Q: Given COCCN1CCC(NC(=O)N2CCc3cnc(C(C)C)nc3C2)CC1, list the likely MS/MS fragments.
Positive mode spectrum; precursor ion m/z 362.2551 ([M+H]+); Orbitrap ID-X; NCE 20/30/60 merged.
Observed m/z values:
# m/z | rel_int | annotation
185.1285 | 100 | C9H17N2O2+
362.2549 | 42 | C19H32N5O2+
153.1021 | 30 | C8H13N2O+
142.1226 | 17 | C8H16NO+
110.0963 | 8 | C7H12N+
59.0491 | 7 | C3H7O+
84.0806 | 7 | C5H10N+
204.1131 | 7 | C11H14N3O+
58.0651 | 6 | C3H8N+
88.0756 | 5 | C4H10NO+
56.0494 | 5 | C3H6N+
55.0542 | 5 | C4H7+
178.1340 | 3 | C10H16N3+
82.0650 | 3 | C5H8N+
94.0650 | 2 | C6H8N+
